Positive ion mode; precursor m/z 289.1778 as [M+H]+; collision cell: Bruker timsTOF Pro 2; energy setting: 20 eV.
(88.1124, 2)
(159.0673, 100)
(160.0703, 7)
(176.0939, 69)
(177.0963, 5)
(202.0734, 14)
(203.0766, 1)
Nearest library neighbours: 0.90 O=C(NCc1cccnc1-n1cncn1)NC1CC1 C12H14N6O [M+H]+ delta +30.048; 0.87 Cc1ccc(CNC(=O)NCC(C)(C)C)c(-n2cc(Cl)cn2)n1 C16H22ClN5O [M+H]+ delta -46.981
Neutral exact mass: 288.1699
Predicted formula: C14H20N6O
Determine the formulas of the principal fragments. 202.0734 C9H8N5O+; 176.0939 C8H10N5+; 159.0673 C8H7N4+
For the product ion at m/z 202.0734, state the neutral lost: C5H13N
RDB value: 8
Identify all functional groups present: urea; pyridine
Translate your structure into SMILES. CC(C)C(C)NC(=O)NCc1cccnc1-n1cncn1
